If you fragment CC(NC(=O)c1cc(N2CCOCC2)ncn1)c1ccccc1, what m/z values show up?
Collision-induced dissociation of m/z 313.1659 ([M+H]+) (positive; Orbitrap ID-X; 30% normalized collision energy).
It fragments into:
Peak	m/z	相対強度	帰属
1	105.069	100	C8H9+
2	137.071	5
3	209.103	64	C9H13N4O2+
